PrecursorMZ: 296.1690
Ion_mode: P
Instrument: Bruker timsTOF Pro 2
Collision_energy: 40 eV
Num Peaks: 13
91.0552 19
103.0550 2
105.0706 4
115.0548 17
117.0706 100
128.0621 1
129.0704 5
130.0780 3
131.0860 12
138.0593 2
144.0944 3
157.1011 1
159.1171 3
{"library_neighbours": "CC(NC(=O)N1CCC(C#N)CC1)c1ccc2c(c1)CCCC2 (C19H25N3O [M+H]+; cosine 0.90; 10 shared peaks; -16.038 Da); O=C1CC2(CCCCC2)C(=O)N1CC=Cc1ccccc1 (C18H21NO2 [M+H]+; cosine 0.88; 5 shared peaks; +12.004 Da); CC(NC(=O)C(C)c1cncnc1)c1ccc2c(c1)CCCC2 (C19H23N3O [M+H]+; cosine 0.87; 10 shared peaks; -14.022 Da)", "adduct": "[M+H]+", "neutral_mass": "295.1606", "candidate_formulas": "C11H20F3N5O (-0.9 ppm), C9H25N7S2 (+1.5 ppm), C16H25NO2S (+3.8 ppm), C11H23F2N5S (-8.5 ppm), C13H21N5O3 (-9.2 ppm); 14 CHNOPSFCl formulas within 10 ppm", "formula": "C16H25NO2S", "rdbe": "5", "groups": "sulfone; secondary amine; benzene ring", "smiles": "CCS(=O)(=O)CCNC1CC(c2ccccc2)C1(C)C"}
